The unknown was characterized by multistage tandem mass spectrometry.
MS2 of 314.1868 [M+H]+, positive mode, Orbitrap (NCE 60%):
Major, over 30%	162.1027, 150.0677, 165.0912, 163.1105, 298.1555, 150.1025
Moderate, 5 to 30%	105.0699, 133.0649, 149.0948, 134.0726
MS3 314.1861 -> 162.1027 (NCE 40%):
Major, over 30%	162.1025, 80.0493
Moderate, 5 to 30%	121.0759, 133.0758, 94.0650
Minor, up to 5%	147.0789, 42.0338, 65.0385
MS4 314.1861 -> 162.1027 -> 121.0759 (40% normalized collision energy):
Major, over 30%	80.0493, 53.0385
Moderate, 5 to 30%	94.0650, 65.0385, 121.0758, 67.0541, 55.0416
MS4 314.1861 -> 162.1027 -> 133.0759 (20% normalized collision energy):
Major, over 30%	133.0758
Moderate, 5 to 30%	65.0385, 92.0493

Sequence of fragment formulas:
C18H24N3O2+ -(C9H12O2)-> C9H12N3+ -(C2H3N)-> C7H9N2+
C18H24N3O2+ -(C9H12O2)-> C9H12N3+ -(CH3N)-> C8H9N2+
{"formula": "C18H23N3O2", "name": "N-[2-(3,4-dimethoxyphenyl)ethyl]-2-methyl-5H,6H,7H-cyclopenta[d]pyrimidin-4-amine", "smiles": "COc1ccc(CCNc2nc(C)nc3c2CCC3)cc1OC"}
